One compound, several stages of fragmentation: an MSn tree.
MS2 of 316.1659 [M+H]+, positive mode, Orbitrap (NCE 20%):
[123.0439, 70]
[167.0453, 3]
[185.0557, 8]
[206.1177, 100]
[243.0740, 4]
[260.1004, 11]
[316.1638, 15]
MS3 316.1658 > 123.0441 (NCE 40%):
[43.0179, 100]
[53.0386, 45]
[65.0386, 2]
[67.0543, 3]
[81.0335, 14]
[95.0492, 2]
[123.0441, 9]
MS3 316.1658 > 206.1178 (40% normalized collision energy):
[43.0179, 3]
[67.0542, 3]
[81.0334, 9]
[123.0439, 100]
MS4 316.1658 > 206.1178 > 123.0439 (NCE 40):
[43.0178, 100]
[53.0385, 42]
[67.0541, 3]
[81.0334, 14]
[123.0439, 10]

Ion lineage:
C17H22N3O3+ -(C10H15N3O)-> C7H7O2+
C17H22N3O3+ -(C5H6N2O)-> C12H16NO2+ -(C5H9N)-> C7H7O2+
{"formula": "C17H21N3O3", "smiles": "Cc1ccc(OC2CCCN(C(=O)c3cc(C)oc3C)C2)nn1"}
